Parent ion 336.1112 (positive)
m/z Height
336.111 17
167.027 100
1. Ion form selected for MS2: [M+H]+
2. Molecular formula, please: C16H18ClN3O3
3. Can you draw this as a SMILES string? Cc1ccc(C(=O)NC2COCC2Oc2cn[nH]c2)c(Cl)c1C
4. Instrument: Bruker timsTOF Pro 2
5. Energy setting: 20 eV
6. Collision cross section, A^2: 173.3
